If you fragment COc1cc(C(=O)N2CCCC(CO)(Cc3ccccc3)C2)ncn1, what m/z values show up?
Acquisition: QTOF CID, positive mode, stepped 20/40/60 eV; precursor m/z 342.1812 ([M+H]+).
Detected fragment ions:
82.0298 2 C4H4NO+
91.0548 44 C7H7+
96.0814 14 C6H10N+
105.0705 7 C8H9+
109.0403 12 C5H5N2O+
115.0548 5 C9H7+
117.0704 8 C9H9+
127.0548 3 C10H7+
128.0626 10 C10H8+
129.0705 27 C10H9+
137.0352 7 C6H5N2O2+
143.0862 8 C11H11+
154.0618 2 C6H8N3O2+
155.0459 2
166.0618 7 C7H8N3O2+
171.1173 6 C13H15+
188.1440 53 C13H18N+
324.1712 20 C19H22N3O2+
342.1820 100 C19H24N3O3+
